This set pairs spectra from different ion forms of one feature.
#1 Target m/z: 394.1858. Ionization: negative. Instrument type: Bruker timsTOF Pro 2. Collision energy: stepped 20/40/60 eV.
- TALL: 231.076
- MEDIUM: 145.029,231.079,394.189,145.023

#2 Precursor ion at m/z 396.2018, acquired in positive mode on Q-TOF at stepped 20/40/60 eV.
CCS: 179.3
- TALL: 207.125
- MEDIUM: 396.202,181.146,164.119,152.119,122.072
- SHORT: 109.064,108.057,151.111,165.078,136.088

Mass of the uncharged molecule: 395.1931 from 394.1858 as [M-H]-; 395.1945 from 396.2018 as [M+H]+.
What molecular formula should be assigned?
C19H24F3N5O
Exercise: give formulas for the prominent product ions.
from the [M-H]- precursor, 231.076 C10H10F3N2O-
Molecular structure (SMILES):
CC(NC(=O)NCCc1nnc2n1CCCCC2)c1ccc(C(F)(F)F)cc1
